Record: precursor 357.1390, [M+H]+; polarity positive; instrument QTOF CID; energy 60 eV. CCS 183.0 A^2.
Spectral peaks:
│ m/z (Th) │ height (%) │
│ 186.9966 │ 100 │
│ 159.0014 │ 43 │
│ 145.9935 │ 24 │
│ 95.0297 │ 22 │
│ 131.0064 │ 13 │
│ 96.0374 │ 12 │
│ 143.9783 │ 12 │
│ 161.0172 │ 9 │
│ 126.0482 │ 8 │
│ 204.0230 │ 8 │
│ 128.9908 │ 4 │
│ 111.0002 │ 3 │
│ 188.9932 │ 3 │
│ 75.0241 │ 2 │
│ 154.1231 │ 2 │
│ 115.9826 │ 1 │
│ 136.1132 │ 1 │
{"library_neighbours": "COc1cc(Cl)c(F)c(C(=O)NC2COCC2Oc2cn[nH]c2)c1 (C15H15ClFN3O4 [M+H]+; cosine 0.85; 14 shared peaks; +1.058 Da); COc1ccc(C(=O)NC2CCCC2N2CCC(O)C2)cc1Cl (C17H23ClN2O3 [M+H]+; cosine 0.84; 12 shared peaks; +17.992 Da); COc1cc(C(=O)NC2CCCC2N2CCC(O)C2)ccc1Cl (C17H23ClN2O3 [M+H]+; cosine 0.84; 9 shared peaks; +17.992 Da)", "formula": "C17H22ClFN2O3", "fragments": "186.9966 C8H5ClFO2+, 161.0172 C7H7ClFO+, 159.0014 C7H5ClFO+, 145.9935 C6H4ClFO+, 143.9783 C6H2ClFO+, 131.0064 C6H5ClF+, 96.0374 C6H5F+, 95.0297 C6H4F+", "smiles": "COc1cc(Cl)c(F)c(C(=O)NC2CCCC2N2CCC(O)C2)c1", "name": "3-chloro-2-fluoro-N-[(1R,2S)-2-(3-hydroxypyrrolidin-1-yl)cyclopentyl]-5-methoxybenzamide"}
